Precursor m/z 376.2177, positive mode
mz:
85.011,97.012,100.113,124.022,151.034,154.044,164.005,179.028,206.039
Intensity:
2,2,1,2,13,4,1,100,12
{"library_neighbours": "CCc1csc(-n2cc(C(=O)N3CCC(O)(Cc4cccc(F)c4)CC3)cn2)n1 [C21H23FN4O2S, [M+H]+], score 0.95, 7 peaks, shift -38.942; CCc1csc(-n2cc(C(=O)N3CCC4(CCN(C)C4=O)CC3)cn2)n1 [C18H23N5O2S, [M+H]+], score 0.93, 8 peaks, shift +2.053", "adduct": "[M+H]+", "formula": "C19H29N5OS", "smiles": "CCc1csc(-n2cc(C(=O)NCC3CCCN(CC(C)C)C3)cn2)n1", "instrument": "Bruker timsTOF Pro 2", "collision_energy": "60 eV", "ccs": "205.4"}
